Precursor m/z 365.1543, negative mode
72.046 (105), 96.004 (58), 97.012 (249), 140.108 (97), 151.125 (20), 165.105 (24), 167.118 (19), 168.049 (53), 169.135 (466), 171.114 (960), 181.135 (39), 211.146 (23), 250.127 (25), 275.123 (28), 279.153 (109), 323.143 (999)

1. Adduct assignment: [M-H]-
2. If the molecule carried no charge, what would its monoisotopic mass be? 366.1613
3. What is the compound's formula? C18H26N2O4S
4. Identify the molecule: 2-(N-{1-[4-(thiophen-2-yl)butanoyl]azepan-4-yl}acetamido)acetic acid
5. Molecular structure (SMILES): CC(=O)N(CC(=O)O)C1CCCN(C(=O)CCCc2cccs2)CC1
6. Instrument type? Bruker timsTOF Pro 2
7. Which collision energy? 40 eV
8. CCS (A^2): 196.6
